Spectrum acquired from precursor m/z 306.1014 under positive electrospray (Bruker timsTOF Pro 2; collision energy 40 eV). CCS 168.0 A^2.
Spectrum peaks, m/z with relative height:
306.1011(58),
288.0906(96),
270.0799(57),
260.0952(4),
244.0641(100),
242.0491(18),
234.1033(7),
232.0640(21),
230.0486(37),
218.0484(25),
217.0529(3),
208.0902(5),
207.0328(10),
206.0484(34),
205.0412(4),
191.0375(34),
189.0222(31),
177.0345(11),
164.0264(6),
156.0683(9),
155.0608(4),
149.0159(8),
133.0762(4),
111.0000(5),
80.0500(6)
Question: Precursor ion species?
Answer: [M+H]+
Question: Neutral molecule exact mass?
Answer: 305.0931
Question: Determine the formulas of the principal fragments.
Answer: 288.0906 C15H15ClN3O+, 270.0799 C15H13ClN3+, 244.0641 C13H11ClN3+, 230.0486 C12H9ClN3+, 206.0484 C10H9ClN3+
Question: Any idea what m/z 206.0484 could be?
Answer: C10H9ClN3+
Question: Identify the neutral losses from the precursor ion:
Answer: H2O (water) to 288.0906; H4O2 (two waters) to 270.0799
Question: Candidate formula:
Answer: C15H16ClN3O2
Question: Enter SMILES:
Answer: OC1CC(O)CN(c2ccc(-c3ccccc3Cl)nn2)C1
